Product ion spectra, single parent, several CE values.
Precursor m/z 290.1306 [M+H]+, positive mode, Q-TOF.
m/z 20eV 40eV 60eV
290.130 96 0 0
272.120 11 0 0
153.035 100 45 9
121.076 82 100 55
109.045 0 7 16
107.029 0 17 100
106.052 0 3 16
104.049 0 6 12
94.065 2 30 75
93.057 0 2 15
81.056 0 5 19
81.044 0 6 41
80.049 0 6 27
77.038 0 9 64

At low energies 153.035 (C8H6FO2+) dominates the spectrum; 107.029 (C7H4F+) does so at high energies.
For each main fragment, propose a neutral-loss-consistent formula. 272.120 C15H15FN3O+; 153.035 C8H6FO2+; 121.076 C7H9N2+; 109.045 C7H6F+; 107.029 C7H4F+; 106.052 C6H6N2+; 104.049 C7H6N+; 94.065 C6H8N+
Identify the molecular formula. C15H16FN3O2
Name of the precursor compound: 3-fluoro-4-(hydroxymethyl)-N-(4,5,6,7-tetrahydro-1H-indazol-5-yl)benzamide
SMILES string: O=C(NC1CCc2[nH]ncc2C1)c1ccc(CO)c(F)c1
